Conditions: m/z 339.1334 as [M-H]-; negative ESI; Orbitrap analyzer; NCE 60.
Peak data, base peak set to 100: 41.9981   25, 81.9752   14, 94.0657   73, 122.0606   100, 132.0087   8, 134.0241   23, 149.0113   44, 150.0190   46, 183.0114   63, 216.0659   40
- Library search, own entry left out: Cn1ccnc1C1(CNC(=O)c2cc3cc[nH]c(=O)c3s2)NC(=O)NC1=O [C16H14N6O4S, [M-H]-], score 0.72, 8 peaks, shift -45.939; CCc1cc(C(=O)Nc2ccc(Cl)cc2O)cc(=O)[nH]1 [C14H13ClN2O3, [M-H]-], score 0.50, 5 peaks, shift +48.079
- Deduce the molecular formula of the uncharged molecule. C19H20N2O4
- Main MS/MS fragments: 216.0659 C12H10NO3-; 150.0190 C7H4NO3-; 149.0113 C7H3NO3-; 122.0606 C7H8NO-; 94.0657 C6H8N-
- Annotated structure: CCc1cc(C(=O)Nc2ccc3c(c2)OC2(CCCC2)O3)cc(=O)[nH]1
